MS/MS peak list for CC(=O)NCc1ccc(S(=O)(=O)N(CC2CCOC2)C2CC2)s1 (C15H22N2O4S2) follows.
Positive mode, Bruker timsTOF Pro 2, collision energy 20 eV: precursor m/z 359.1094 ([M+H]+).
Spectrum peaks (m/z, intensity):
5-30%: 70.0655 112.0225 128.0188 140.1081 219.9883 291.0632 359.1098
above 30% of base peak: 97.0113 170.0281 217.9956 289.0689
